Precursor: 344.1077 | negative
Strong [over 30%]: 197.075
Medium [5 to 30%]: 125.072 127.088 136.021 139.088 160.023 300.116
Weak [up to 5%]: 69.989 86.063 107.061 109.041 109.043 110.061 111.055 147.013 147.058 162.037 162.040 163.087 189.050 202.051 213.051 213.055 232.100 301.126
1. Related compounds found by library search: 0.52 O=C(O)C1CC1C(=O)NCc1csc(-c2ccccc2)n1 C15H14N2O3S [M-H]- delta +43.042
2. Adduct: [M-H]-
3. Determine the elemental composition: C17H19N3O3S
4. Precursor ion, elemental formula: C17H18N3O3S-
5. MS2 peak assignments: 300.116 C16H18N3OS-, 197.075 C9H13N2OS-, 189.050 C10H9N2S-, 160.023 C9H6NS-, 139.088 C7H11N2O-, 136.021 C7H6NS-, 127.088 C6H11N2O-, 125.072 C6H9N2O-
6. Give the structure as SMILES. CC1(C)C(=O)NCCN1Cc1csc(-c2cccc(C(=O)O)c2)n1
7. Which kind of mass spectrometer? Bruker timsTOF Pro 2
8. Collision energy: 40 eV
9. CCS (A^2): 197.4
